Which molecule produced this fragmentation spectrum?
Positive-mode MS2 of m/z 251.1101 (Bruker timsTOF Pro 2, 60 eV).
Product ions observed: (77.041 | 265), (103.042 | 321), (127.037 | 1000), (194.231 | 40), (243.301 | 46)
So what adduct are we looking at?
[M+H]+
What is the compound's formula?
C12H12F2N4
Predicted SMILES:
Fc1cccc(Cc2nnc3n2CCNC3)c1F
